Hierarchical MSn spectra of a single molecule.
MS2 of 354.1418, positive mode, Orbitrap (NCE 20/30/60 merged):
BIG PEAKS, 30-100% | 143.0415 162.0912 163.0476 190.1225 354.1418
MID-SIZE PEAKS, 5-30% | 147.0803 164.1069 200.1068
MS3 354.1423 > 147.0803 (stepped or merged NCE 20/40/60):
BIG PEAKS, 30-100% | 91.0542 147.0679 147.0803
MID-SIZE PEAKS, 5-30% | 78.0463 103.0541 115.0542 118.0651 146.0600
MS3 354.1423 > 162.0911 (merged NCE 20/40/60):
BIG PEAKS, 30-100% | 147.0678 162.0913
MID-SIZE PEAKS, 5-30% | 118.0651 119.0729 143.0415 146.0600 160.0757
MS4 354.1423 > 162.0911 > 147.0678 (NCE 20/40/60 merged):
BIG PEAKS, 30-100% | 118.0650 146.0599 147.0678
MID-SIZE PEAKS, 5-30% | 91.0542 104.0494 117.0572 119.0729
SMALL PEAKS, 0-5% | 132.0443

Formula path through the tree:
C17H19F3N3O2+ -(C7H8F3N3O)-> C10H11O+
C17H19F3N3O2+ -(C7H7F3N2O)-> C10H12NO+ -(CH3)-> C9H9NO+
1. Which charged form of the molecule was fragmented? [M+H]+
2. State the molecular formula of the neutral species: C17H18F3N3O2
3. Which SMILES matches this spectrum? COc1cccc2c1CN(C(=O)C(C)n1ccc(C(F)(F)F)n1)CC2
